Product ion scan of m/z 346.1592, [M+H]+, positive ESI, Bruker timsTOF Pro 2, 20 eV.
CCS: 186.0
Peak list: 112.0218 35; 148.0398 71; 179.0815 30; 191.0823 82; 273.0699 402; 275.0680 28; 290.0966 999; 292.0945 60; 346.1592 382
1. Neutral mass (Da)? 345.1511
2. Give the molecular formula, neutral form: C18H23N3O2S
3. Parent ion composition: C18H24N3O2S+
4. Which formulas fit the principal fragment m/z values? 290.0966 C14H16N3O2S+; 273.0699 C14H13N2O2S+; 191.0823 C10H11N2O2+; 148.0398 C8H6NO2+; 112.0218 C5H6NS+
5. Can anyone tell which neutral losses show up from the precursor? C4H8 (butene) to 290.0966
6. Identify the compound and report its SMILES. Cc1ncc(CN(C)C(=O)c2ccc(C(=O)NC(C)(C)C)cc2)s1
